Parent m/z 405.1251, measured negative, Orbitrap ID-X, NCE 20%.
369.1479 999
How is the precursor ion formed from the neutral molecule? [M+Cl]-
Assigned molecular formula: C20H23ClN4O
Can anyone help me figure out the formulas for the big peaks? 369.1479 C20H22ClN4O-
Report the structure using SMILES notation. CC(C)n1cc2c(n1)C(NC(=O)Cc1c[nH]c3cccc(Cl)c13)CCC2
